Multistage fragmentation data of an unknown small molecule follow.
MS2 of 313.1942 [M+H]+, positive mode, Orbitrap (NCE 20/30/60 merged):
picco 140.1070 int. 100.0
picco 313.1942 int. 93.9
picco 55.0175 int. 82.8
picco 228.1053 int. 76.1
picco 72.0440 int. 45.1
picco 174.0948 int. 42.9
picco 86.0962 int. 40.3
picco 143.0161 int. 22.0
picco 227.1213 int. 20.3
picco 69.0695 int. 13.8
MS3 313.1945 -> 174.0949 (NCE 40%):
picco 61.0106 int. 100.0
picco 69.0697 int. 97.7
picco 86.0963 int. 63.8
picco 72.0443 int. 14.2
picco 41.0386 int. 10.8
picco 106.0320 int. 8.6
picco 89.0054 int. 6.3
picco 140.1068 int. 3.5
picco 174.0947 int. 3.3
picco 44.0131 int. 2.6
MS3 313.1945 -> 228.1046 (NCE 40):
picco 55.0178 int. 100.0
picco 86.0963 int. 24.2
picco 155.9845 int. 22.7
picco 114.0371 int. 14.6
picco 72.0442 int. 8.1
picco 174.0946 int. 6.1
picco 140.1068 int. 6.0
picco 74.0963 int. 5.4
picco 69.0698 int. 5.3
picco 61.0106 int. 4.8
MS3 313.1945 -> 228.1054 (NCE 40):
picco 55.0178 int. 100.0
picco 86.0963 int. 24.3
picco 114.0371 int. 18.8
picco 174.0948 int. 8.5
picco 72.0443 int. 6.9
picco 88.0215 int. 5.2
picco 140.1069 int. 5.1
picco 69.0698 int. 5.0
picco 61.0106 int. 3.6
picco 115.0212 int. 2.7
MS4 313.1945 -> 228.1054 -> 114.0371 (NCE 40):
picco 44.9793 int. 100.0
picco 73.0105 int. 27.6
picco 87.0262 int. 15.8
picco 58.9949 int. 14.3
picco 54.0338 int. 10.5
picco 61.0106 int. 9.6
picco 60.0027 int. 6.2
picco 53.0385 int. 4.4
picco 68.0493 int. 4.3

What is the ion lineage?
C16H29N2O2S+ -(C8H13NO)-> C8H16NOS+
C16H29N2O2S+ -(C5H11N)-> C11H18NO2S+ -(C6H10O2)-> C5H8NS+
FORMULA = C16H28N2O2S
SMILES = O=C(CCSCCC(=O)NC1CCCC1)NC1CCCC1
